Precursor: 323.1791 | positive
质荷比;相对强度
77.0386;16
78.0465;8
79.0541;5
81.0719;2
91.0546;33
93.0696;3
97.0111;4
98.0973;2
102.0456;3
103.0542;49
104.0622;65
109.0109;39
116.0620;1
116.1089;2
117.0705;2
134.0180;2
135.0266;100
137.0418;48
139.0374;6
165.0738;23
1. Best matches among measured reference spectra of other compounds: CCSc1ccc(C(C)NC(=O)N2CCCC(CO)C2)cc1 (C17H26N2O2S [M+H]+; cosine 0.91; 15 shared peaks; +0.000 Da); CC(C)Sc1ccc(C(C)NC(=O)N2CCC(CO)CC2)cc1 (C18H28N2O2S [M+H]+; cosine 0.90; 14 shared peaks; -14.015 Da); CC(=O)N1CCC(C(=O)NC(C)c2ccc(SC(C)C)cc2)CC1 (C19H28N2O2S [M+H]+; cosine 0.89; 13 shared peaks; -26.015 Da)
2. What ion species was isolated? [M+H]+
3. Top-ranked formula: C17H26N2O2S
4. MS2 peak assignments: 135.0266 C8H7S+; 104.0622 C8H8+; 103.0542 C8H7+
5. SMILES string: CCSc1ccc(C(C)NC(=O)N2CCC(CO)CC2)cc1
6. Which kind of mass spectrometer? Bruker timsTOF Pro 2
7. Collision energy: 60 eV
8. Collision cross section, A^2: 185.8
